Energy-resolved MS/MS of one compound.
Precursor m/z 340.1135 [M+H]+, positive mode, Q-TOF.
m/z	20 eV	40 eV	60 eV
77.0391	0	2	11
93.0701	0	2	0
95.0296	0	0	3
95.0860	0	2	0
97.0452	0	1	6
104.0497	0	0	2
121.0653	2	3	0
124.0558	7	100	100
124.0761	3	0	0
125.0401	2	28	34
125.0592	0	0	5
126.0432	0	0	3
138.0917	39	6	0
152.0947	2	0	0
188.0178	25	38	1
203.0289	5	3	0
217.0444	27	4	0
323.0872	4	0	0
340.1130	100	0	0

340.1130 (C15H19FN3O3S+) dominates at low energy and 124.0558 (C7H7FN+) at high energy.
1. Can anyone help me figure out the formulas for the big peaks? 217.0444 C8H10FN2O2S+; 188.0178 C7H7FNO2S+; 138.0917 C8H12NO+; 124.0558 C7H7FN+; 77.0391 C6H5+
2. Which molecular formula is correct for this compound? C15H18FN3O3S
3. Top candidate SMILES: NS(=O)(=O)c1ccc(CNCc2noc3c2CCCC3)c(F)c1
